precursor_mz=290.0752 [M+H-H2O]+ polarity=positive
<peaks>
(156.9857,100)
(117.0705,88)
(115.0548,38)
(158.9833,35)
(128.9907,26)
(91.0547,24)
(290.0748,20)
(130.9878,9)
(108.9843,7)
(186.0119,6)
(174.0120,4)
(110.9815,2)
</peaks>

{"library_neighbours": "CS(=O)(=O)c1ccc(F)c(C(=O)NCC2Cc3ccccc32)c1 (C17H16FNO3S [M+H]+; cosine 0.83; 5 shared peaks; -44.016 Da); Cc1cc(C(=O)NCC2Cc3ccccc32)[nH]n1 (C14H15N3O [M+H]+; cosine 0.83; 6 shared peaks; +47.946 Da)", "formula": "C16H15ClFNO2", "fragments": "156.9857 C7H3ClFO+; 128.9907 C6H3ClF+; 115.0548 C9H7+", "diagnostic_ions": "91.0547 = benzyl/tropylium", "name": "2-chloro-6-fluoro-N-(2-hydroxy-3-phenylpropyl)benzamide", "smiles": "c1(Cl)cccc(F)c1C(=O)NCC(O)Cc1ccccc1", "instrument": "Bruker timsTOF Pro 2", "collision_energy": "stepped 20/40/60 eV", "ccs": "157.6"}
